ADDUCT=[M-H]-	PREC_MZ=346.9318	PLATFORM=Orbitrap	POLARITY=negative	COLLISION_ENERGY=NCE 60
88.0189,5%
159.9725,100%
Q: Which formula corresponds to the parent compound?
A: C13H8Cl4N2O
Q: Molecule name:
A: 1,3-bis(3,5-dichlorophenyl)urea
Q: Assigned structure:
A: O=C(Nc1cc(Cl)cc(Cl)c1)Nc1cc(Cl)cc(Cl)c1
